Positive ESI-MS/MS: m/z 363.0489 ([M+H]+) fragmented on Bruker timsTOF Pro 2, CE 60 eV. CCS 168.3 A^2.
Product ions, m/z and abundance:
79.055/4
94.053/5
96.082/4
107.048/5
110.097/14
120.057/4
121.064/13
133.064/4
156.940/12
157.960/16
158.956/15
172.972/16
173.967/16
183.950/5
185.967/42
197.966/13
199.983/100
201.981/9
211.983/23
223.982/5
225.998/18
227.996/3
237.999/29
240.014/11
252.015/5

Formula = C12H19BrN4O2S
Smiles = CN(CC1CCCN(c2ncc(Br)cn2)C1)S(C)(=O)=O
